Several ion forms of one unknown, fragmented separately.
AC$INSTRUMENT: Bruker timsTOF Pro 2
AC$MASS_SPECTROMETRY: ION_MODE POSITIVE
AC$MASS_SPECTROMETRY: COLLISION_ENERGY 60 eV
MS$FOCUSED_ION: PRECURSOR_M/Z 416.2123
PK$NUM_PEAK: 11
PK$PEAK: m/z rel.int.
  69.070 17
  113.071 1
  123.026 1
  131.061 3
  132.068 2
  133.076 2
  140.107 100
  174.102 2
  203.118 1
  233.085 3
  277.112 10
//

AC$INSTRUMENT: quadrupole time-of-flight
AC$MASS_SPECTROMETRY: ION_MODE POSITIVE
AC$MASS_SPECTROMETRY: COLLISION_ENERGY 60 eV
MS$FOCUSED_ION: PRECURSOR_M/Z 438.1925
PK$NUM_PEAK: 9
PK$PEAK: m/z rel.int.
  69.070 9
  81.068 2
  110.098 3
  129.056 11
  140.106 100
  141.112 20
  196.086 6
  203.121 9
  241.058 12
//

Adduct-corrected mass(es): 415.2050 from 416.2123 as [M+H]+; 415.2033 from 438.1925 as [M+Na]+.
{"formula": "C21H29N5O2S", "fragments": "from the [M+Na]+ precursor, 140.106 C8H14NO+, 129.056 C7H8NNa+, 110.098 C7H12N+, 69.070 C5H9+", "smiles": "Cc1cccc(-n2c(SCCNC(=O)C3CCCC3)nnc2N2CCOCC2)c1"}
